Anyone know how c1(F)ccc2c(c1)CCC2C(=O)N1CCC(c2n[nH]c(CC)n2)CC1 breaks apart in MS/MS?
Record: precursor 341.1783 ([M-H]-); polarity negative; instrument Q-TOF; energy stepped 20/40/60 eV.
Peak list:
+++ [over 30%] at m/z 179.130 [C9H15N4-].
++ [5 to 30%] at m/z 341.178 [C19H22FN4O-] / 164.107 / 177.114 [C9H13N4-].
+ [up to 5%] at m/z 122.072 [C6H8N3-] / 135.080 [C9H11O-] / 150.104 [C8H12N3-].
